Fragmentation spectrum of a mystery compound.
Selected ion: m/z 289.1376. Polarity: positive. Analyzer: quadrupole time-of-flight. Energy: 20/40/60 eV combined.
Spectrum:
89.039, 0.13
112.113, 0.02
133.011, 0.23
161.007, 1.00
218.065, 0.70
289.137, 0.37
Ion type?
[M+H]+
Losses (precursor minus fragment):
C4H9N (pyrrolidine) to 218.065
Best-fit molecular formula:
C16H20N2OS
Propose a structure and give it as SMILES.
CC(CNC(=O)c1cc2ccccc2s1)N1CCCC1
